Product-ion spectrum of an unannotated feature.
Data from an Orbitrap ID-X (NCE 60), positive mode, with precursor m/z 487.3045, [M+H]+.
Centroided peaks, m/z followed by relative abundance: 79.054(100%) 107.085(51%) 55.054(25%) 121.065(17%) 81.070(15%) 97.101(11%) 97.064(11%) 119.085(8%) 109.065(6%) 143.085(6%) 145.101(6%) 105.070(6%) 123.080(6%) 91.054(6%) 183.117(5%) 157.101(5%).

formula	C29H42O6
class	Pregnane steroids
smiles	CC12CCC(=O)C=C1CCC1C2C(O)CC2(C)C1CCC2(O)C(=O)COC(=O)CCC1CCCC1
name	Hydrocortisone cypionate
